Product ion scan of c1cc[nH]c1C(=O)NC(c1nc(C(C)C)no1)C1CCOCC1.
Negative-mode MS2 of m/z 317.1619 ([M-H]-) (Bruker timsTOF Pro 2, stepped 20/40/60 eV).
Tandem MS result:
205.098 100 C11H13N2O2-
317.163 54 C16H21N4O3-
175.088 31 C10H11N2O-
109.041 16 C5H5N2O-
248.104 16
230.093 10 C12H12N3O2-
66.036 8 C4H4N-
91.030 5 C5H3N2-
200.083 4
181.061 4
82.066 4 C5H8N-
110.061 3 C6H8NO-
156.067 2
155.082 2
157.077 2 C10H9N2-
